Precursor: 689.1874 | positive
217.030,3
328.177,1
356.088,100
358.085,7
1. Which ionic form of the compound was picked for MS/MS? [2M+Na]+
2. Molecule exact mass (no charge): 333.0993
3. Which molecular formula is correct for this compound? C15H16ClN5O2
4. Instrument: Bruker timsTOF Pro 2
5. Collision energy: 40 eV
6. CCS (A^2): 240.1
